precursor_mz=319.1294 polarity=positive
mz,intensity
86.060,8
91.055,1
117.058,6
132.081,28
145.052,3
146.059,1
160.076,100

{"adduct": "[M+H]+", "neutral_mass": "318.1216", "candidate_formulas": "C16H18N2O5 (+1.7 ppm), C16H18F4O2 (-6.8 ppm), C13H22N2O5S (-8.9 ppm); 56 CHNOPSFCl formulas within 10 ppm", "formula": "C16H18N2O5", "fragments": "160.076 C10H10NO+, 132.081 C9H10N+, 117.058 C8H7N+, 86.060 C4H8NO+", "smiles": "C1CN(C(=O)C2CC(=O)N(C)c3ccccc32)C(C(=O)O)CO1", "instrument": "Bruker timsTOF Pro 2", "collision_energy": "40 eV", "ccs": "165.1"}
